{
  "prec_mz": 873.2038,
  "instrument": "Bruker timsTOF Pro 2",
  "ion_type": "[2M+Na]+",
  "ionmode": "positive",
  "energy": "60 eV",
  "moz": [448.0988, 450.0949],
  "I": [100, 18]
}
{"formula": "C18H23N3O5S2", "rdbe": "9", "smiles": "Cc1ccc(S(=O)(=O)NCCC(=O)NCCc2ccc(S(N)(=O)=O)cc2)cc1"}
